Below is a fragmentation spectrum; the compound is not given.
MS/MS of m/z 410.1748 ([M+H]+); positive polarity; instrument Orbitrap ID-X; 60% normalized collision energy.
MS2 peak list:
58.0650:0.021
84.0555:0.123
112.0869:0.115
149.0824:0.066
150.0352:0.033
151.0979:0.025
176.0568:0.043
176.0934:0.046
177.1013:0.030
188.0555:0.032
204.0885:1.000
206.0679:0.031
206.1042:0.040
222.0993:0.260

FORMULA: C20H20FN7O2
NAME: elzovantinib
SMILES: CCN1Cc2c(ccc(F)c2C#N)OC(C)CNC(=O)c2c(N)nn3ccc1nc23
